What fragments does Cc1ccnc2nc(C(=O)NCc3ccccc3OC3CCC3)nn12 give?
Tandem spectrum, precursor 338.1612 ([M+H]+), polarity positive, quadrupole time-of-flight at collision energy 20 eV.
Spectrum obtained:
91.055 = 7
105.071 = 3
107.050 = 12
119.050 = 29
133.065 = 25
161.046 = 2
161.097 = 100
178.073 = 56
190.073 = 8
232.119 = 13
284.114 = 13
338.161 = 33
CCS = 184.2
